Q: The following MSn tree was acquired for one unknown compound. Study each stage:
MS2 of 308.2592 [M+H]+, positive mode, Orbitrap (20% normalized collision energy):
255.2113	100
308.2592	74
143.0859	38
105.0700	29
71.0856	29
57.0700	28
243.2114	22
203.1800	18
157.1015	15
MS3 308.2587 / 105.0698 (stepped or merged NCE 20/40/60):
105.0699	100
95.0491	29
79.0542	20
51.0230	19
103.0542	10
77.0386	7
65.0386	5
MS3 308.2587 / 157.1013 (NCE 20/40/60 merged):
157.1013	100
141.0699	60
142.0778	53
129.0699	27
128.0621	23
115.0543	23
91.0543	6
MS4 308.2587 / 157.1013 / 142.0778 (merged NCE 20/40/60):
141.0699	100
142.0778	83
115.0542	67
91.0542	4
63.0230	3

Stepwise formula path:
C19H34NO2+, minus C11H25NO2 gives C8H9+
C19H34NO2+, minus C7H21NO2 gives C12H13+, minus CH3 gives C11H10+
Formula	C19H33NO2
Class	Amines
Smiles	CCCCCCCCc1ccc(CCC(N)(CO)CO)cc1
Name	Fingolimod
